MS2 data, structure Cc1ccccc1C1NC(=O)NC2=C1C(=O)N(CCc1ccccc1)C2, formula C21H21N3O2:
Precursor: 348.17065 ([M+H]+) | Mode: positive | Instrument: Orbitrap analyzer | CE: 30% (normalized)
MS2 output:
105.06944  25 "C8H9+";
152.04526  3 "C6H6N3O2+";
164.04530  4 "C7H6N3O2+";
196.06299  3 "C12H8N2O+";
256.10806  100 "C14H14N3O2+";
305.16528  6 "C20H21N2O+";
348.17014  8 "C21H22N3O2+"
